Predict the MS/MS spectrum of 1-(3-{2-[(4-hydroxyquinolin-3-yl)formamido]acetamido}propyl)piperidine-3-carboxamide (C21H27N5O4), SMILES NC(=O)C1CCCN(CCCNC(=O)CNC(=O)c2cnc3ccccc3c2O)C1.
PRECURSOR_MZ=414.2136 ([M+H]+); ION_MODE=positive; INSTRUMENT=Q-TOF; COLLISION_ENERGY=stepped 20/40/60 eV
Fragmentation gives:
414.2145  88 [C21H28N5O4+]; 286.1185  18 [C15H16N3O3+]; 201.0664  38 [C11H9N2O2+]; 186.1610  13 [C9H20N3O+]; 172.0400  100 [C10H6NO2+]; 115.0874  23 [C5H11N2O+]
